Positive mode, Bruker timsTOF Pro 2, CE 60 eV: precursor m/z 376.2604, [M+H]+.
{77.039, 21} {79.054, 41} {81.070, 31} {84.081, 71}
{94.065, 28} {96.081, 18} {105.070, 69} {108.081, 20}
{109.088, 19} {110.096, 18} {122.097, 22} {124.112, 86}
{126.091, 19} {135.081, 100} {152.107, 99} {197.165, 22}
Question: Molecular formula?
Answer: C21H33N3O3
Question: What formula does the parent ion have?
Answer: C21H34N3O3+
Question: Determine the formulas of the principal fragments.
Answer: 152.107 C9H14NO+, 135.081 C9H11O+, 124.112 C8H14N+
Question: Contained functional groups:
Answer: amide; methoxy; tertiary amine; benzene ring; morpholine
Question: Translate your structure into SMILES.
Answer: COc1ccccc1CCNC(=O)CN1CCOC2CC(N(C)C)CCC21
